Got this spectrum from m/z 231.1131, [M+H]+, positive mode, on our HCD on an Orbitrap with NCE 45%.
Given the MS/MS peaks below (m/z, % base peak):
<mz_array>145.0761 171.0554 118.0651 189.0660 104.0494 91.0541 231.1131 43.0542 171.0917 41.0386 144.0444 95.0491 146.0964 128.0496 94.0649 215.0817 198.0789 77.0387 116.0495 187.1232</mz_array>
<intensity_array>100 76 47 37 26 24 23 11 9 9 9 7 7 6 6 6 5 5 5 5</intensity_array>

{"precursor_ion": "C13H15N2O2+", "diagnostic_ions": "77.0387 = phenyl", "formula": "C13H14N2O2", "smiles": "CC(C)c1c(C(=O)O)cnn1-c1ccccc1", "name": "5-isopropyl-1-phenyl-1H-pyrazole-4-carboxylic acid"}
